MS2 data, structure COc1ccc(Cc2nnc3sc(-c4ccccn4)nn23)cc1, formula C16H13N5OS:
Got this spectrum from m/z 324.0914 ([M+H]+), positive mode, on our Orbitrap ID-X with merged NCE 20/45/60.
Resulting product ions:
78.033  5
83.990  58
96.044  10
105.044  6
121.064  56
122.006  14
216.034  19
324.092  100
